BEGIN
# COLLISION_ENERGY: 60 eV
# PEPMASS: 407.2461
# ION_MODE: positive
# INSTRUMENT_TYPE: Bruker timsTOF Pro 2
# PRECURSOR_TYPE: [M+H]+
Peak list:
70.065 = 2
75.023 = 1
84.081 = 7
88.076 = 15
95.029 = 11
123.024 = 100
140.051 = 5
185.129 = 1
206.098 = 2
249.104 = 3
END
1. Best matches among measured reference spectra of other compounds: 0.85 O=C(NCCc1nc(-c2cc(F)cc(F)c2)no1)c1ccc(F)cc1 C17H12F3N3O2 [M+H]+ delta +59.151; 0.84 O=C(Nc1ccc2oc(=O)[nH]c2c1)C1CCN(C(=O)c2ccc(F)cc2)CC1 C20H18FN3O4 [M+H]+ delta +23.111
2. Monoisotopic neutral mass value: 406.2380
3. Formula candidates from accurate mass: C21H31FN4O3 (+2.0 ppm), C26H31FN2O (-7.9 ppm), C28H35Cl (-9.6 ppm); 56 CHNOPSFCl formulas within 10 ppm
4. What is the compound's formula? C21H31FN4O3
5. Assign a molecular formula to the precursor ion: C21H32FN4O3+
6. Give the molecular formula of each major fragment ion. 140.051 C7H7FNO+; 123.024 C7H4FO+; 95.029 C6H4F+; 88.076 C4H10NO+; 84.081 C5H10N+
7. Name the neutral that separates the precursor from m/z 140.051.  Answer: C14H25N3O2
8. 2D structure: N(CC(C)(C)N1CCOCC1)C(=O)N1CCC(NC(=O)c2ccc(F)cc2)CC1
